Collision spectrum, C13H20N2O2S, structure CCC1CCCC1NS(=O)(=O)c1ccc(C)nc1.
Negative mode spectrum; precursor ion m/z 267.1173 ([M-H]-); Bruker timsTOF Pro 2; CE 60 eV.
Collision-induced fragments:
[63.9620, 0.407] [O2S-]
[77.9662, 0.075] [NO2S-]
[80.0509, 0.335] [C5H6N-]
[90.0356, 0.047] [C6H4N-]
[92.0515, 1.000] [C6H6N-]
[107.0623, 0.266]
[108.0462, 0.089]
[110.0075, 0.122] [C5H4NS-]
[156.0125, 0.100] [C6H6NO2S-]
Collision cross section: 162.7
